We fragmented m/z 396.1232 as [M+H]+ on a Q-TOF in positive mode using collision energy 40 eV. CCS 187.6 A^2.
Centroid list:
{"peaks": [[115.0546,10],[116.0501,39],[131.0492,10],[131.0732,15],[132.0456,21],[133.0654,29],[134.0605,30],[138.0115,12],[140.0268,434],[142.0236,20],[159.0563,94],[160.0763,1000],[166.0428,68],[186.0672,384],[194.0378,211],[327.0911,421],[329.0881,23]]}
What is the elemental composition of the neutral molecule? C20H18ClN5O2. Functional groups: amide, lactam, benzene ring, aryl chloride. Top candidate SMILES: O=C1C(NC(=O)c2ccccc2Cn2cncn2)CCN1c1cccc(Cl)c1.
